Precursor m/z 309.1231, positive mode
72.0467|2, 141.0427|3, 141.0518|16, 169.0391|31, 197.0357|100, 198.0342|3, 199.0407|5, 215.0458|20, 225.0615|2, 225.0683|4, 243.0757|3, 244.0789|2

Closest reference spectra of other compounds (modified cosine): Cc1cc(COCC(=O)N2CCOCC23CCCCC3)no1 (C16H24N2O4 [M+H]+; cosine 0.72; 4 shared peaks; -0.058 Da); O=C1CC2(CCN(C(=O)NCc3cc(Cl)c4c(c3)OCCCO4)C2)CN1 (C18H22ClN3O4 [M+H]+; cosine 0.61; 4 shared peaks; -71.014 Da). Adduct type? [M+H-H2O]+. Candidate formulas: C18H18N2O4 (-0.8 ppm), C8H17ClF2N10 (-9.3 ppm), C13H24FO6P (-9.4 ppm); 56 CHNOPSFCl formulas within 10 ppm. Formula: C18H18N2O4. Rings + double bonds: 11. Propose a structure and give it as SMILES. c1(NC(=O)C2C3C=CC(C3)C2C(=O)O)cc(C#N)ccc1OCC. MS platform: Bruker timsTOF Pro 2. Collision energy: 40 eV. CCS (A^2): 170.1.
